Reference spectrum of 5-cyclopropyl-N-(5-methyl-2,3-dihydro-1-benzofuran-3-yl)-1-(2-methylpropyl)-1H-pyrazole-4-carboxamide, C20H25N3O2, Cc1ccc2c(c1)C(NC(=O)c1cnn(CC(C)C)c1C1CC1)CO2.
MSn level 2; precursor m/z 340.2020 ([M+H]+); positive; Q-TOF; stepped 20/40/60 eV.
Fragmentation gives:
340.203 999
208.145 959
135.056 487
152.083 227
105.070 226
133.066 198
191.118 171
107.061 138
80.050 122
109.076 112
165.139 65
124.051 62
81.045 51
284.140 36
124.088 25
Ion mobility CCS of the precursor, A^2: 277.6
